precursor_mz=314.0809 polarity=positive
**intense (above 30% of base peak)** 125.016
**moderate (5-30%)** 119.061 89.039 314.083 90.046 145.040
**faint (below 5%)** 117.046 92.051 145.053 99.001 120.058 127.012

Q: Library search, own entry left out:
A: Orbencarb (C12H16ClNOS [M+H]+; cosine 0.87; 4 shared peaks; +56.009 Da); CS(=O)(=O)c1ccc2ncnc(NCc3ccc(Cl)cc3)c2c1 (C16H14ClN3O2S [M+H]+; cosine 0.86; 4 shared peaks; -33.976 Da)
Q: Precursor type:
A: [M+H]+
Q: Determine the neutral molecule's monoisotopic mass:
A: 313.0730
Q: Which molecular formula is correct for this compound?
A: C15H12ClN5O
Q: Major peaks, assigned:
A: 125.016 C7H6Cl+, 90.046 C7H6+, 89.039 C7H5+
Q: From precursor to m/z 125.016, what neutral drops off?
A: C8H7N5O
Q: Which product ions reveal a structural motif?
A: 125.016 = chlorobenzyl
Q: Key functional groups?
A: amide, benzene ring, aryl chloride
Q: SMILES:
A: O=C(NCc1ccc(Cl)cc1)c1cccc(-n2cnnn2)c1
Q: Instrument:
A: Bruker timsTOF Pro 2
Q: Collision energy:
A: 20/40/60 eV combined
Q: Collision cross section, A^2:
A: 186.8
